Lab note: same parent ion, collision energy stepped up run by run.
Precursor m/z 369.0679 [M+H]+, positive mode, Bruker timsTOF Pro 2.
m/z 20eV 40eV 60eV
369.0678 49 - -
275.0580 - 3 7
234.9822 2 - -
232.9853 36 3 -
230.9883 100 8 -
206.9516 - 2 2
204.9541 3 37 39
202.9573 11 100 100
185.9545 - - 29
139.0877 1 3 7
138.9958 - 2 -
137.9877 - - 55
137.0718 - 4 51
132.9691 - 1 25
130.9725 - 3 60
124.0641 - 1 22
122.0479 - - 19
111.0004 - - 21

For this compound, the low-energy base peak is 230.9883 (C9H8ClO3S+) and the high-energy base peak is 202.9573 (C7H4ClO3S+).
Fragments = 230.9883 C9H8ClO3S+; 202.9573 C7H4ClO3S+; 185.9545 C7H3ClO2S+; 137.0718 C7H9N2O+; 130.9725 C5H4ClS+; 124.0641 C6H8N2O+; 122.0479 C6H6N2O+
Formula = C16H17ClN2O4S
Smiles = CCS(=O)(=O)c1ccc(Cl)cc1C(=O)N(C)c1ccc(OC)nc1
